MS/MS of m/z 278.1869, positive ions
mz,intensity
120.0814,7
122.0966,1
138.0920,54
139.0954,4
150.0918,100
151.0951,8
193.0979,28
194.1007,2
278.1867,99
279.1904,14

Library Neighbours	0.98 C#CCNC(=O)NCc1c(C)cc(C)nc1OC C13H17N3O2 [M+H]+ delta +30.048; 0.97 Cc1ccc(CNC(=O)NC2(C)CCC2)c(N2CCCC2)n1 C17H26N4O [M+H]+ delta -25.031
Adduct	[M+H]+
Candidate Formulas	C15H23N3O2 (+2.2 ppm), C10H24ClN7 (+5.2 ppm), C8H20FN9O (+7.7 ppm); 7 CHNOPSFCl formulas within 10 ppm
Formula	C15H23N3O2
Groups	methoxy; urea; pyridine
Smiles	COc1nc(C)cc(C)c1CNC(=O)NC1CCCC1
Name	3-cyclopentyl-1-[(2-methoxy-4,6-dimethylpyridin-3-yl)methyl]urea
Instrument	Bruker timsTOF Pro 2
Collision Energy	20 eV
Ccs	168.8
